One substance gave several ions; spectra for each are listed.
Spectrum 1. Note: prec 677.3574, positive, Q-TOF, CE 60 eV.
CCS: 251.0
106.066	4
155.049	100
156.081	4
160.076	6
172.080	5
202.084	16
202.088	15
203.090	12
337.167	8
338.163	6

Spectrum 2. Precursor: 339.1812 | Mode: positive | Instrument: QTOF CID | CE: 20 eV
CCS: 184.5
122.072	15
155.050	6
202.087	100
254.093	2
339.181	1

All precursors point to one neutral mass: 338.1751 from 677.3574 as [2M+H]+, 338.1739 from 339.1812 as [M+H]+.
FORMULA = C19H22N4O2
FRAGMENTS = from the [2M+H]+ precursor, 337.167 C19H21N4O2+; 155.049 C11H7O+
SMILES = CN(C)Cc1nc(C(C)(C)NC(=O)c2ccc3ccccc3c2)no1
